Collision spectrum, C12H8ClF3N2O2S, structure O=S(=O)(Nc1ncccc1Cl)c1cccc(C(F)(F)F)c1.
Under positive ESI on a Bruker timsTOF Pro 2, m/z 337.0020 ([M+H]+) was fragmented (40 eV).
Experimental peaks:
# Ion m/z  RA
271.0248  9
173.0324  2
145.0264  12
128.0141  100
101.0031  9
93.0451  9
